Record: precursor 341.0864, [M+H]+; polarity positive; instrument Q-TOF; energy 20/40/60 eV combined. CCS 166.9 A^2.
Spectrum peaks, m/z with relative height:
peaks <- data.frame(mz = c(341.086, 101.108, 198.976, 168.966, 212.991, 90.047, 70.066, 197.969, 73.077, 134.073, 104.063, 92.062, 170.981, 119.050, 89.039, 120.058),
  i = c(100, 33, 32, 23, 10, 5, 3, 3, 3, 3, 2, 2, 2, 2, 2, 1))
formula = C15H21BrN2O2
smiles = c1cc(OC)c(CCC(=O)N(C)C2CCNC2)cc1Br
